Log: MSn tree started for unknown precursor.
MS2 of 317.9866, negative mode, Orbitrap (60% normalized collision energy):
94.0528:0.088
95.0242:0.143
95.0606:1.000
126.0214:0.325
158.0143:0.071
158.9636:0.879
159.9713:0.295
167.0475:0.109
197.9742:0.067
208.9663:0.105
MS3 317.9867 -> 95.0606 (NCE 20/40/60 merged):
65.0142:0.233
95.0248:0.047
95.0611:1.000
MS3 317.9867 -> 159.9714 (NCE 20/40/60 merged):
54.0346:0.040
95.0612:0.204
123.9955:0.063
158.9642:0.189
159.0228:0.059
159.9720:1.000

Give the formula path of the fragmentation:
C11H10Cl2N3O2S- -(C6H3Cl2NO2S)-> C5H7N2-
C11H10Cl2N3O2S- -(C5H6N2O2S)-> C6H4Cl2N-
Q: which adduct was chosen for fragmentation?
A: [M-H]-
Q: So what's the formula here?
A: C11H11Cl2N3O2S
Q: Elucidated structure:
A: N(c1ccc(Cl)c(Cl)c1)S(=O)(=O)c1cn(C)nc1C
